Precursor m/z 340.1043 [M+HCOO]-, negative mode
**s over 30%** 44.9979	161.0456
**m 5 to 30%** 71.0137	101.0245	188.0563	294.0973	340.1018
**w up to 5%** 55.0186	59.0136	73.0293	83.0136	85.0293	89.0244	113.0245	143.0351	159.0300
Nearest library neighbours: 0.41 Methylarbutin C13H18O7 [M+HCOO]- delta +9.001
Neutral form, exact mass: 295.1056
Which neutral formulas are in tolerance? C12H17ClF3N3 (-0.7 ppm), C10H13F4N5O (+1.6 ppm), C14H17NO6 (+1.7 ppm), C15H13N5O2 (-2.8 ppm), C8H18F4N3O2P (-4.0 ppm); 14 CHNOPSFCl formulas within 5 ppm
What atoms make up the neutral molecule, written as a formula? C14H17NO6
Ion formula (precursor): C15H18NO8-
Class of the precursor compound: Organooxygen compounds / Carbohydrates and carbohydrate conjugates
Annotated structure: N#CC(OC1OC(CO)C(O)C(O)C1O)c1ccccc1
What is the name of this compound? Prulaurasin
Found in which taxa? Passiflora edulis, Sambucus nigra, Perilla frutescens and 54 more
Which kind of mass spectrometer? Orbitrap ID-X
Collision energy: NCE 15/20/60 merged
